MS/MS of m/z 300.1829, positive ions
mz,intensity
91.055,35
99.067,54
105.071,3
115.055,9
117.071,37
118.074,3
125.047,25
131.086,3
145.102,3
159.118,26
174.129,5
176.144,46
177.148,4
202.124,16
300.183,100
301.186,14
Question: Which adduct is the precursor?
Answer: [M+H]+
Question: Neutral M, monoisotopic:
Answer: 299.1746
Question: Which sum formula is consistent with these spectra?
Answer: C16H21N5O
Question: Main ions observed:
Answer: 176.144 C12H18N+; 159.118 C12H15+; 117.071 C9H9+; 99.067 C3H7N4+; 91.055 C7H7+
Question: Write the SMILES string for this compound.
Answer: Cn1ncnc1NC(=O)N1CC(C)(C)CC1c1ccccc1
Question: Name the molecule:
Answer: 4,4-dimethyl-N-(1-methyl-1H-1,2,4-triazol-5-yl)-2-phenylpyrrolidine-1-carboxamide
Question: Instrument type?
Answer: Bruker timsTOF Pro 2
Question: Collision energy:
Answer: stepped 20/40/60 eV
Question: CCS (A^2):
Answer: 168.9
